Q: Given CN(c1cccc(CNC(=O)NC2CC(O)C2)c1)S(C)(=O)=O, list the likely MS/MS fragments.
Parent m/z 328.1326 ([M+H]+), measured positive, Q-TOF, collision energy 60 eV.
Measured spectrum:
ABUNDANT (30-100%): 78.0473 [C6H6+], 90.0470 [C7H6+], 91.0552 [C7H7+], 118.0653 [C8H8N+], 119.0736 [C8H9N+]. LESS ABUNDANT (5-30%): 70.0665 [C4H8N+], 88.0765 [C4H10NO+], 89.0398 [C7H5+], 106.0656 [C7H8N+], 120.0828, 162.0795 [C9H10N2O+], 198.0590 [C9H12NO2S+]. LOW ABUNDANCE (0-5%): 93.0579, 133.0758 [C8H9N2+], 144.0813, 161.0717 [C9H9N2O+].
Ion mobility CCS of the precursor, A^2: 169.3
